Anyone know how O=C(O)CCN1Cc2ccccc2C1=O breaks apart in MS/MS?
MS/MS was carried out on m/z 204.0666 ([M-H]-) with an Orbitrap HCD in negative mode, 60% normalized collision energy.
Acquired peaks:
41.9984 435
44.9981 26
102.0351 427
105.0348 29
121.0302 23
131.0374 21
132.0459 999
146.0250 21
